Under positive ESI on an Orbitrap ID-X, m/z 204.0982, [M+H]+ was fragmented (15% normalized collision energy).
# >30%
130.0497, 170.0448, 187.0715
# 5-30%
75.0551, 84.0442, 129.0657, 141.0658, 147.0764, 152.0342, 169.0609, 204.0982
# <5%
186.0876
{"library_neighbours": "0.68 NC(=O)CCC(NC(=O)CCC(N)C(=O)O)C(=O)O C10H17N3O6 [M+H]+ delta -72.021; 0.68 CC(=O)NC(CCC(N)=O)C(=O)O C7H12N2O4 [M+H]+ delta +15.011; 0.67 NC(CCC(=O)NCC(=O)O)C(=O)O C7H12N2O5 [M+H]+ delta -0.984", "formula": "C7H13N3O4", "precursor_ion": "C7H14N3O4+", "fragments": "187.0715 C7H11N2O4+; 170.0448 C7H8NO4+; 147.0764 C5H11N2O3+; 130.0497 C5H8NO3+; 75.0551 C2H7N2O+", "name": "Glycyl-l-glutamine", "smiles": "NCC(=O)NC(CCC(N)=O)C(=O)O"}
